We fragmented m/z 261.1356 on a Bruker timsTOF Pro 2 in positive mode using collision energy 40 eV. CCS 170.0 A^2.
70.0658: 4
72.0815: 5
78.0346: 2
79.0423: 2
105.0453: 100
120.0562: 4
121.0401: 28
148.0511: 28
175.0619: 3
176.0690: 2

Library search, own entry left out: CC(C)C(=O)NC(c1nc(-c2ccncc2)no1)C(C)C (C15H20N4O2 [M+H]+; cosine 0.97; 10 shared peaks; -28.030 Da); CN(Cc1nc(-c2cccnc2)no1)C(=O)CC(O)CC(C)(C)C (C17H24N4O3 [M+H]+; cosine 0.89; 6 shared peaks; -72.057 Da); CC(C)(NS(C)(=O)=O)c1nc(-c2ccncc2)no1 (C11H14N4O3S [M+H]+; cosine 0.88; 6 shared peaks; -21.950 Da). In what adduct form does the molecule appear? [M+H]+. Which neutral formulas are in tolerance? C13H16N4O2 (+3.8 ppm), C7H18F2N4O4 (-5.0 ppm), C10H20ClF3N2 (+6.2 ppm), C10H20N4O2S (-9.1 ppm); 12 CHNOPSFCl formulas within 10 ppm. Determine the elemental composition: C13H16N4O2. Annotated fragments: 148.0511 C7H6N3O+, 121.0401 C6H5N2O+, 105.0453 C6H5N2+. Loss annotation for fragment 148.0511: C6H11NO. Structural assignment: CC(=O)NC(c1nc(-c2ccncc2)no1)C(C)C.
